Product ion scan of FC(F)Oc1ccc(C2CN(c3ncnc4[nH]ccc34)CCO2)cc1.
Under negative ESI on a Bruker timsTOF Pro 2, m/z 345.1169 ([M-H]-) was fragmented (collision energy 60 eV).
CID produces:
91.0304	35
116.0246	27
118.0405	17
131.0369	19
132.0438	21
143.0359	28
157.0524	100
159.0680	24
CCS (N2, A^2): 183.2
